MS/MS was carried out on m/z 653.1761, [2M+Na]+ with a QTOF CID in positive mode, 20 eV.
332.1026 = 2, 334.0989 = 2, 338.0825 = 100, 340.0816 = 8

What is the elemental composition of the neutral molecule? C17H17NO3S.
